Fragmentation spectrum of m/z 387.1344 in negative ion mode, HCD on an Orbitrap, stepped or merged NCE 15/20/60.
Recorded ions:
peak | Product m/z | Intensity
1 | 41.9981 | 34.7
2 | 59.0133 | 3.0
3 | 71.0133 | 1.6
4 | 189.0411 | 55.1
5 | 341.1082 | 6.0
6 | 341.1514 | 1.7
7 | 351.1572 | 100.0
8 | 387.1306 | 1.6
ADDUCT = [M+Cl]-
NEUTRAL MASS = 352.1648
PRECURSOR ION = C18H20ClN6O2-
FRAGMENTS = 351.1572 C18H19N6O2-, 189.0411 C8H5N4O2-, 41.9981 CNO-
NEUTRAL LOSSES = ClH (hydrogen chloride) to 351.1572
FORMULA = C18H20N6O2
GROUPS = urea, pyridine, piperidine, furan
SMILES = O=C(NCc1nc(-c2ccco2)n[nH]1)N1CCC(c2ccccn2)CC1
